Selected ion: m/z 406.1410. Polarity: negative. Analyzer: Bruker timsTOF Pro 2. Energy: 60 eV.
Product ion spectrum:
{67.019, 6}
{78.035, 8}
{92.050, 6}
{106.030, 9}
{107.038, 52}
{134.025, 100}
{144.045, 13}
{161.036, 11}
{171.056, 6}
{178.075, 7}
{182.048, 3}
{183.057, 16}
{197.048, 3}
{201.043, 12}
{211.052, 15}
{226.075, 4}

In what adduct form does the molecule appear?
[M-H]-
So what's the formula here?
C22H21N3O5
2D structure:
COc1ccc(NC(=O)C(C)NC(=O)c2ccccc2NC(=O)c2ccco2)cc1
Which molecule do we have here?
N-[2-({1-[(4-methoxyphenyl)carbamoyl]ethyl}carbamoyl)phenyl]furan-2-carboxamide
